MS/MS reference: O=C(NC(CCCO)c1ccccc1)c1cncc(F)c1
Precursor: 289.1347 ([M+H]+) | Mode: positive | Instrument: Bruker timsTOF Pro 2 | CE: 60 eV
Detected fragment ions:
98.0409 <1.00> [C5H5FN+] 91.0549 <0.46> 96.0252 <0.28> [C5H3FN+] 141.0466 <0.14> [C6H6FN2O+] 78.0343 <0.13> [C5H4N+] 116.0629 <0.10> 71.0296 <0.08> 115.0551 <0.07> 128.0628 <0.05> 129.0711 <0.04> 131.0857 <0.03> [C10H11+] 76.0184 <0.03> [C5H2N+] 124.0203 <0.03> [C6H3FNO+] 114.0358 <0.02>
